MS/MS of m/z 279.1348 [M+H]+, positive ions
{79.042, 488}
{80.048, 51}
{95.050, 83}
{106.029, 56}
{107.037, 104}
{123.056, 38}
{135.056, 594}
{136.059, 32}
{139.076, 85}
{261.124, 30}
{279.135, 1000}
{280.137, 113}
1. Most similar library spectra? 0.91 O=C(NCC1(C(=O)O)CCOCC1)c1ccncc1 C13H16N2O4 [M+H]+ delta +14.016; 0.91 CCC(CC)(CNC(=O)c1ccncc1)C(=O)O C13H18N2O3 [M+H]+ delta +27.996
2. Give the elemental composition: C14H18N2O4
3. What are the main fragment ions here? 139.076 C8H11O2+; 135.056 C7H7N2O+; 123.056 C6H7N2O+; 107.037 C6H5NO+; 106.029 C6H4NO+; 95.050 C6H7O+; 79.042 C5H5N+
4. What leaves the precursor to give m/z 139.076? C6H8N2O2
5. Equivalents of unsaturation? 7
6. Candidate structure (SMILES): C1COCCC1C(CNC(=O)c1ccncc1)C(=O)O
7. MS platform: Bruker timsTOF Pro 2
8. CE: stepped 20/40/60 eV
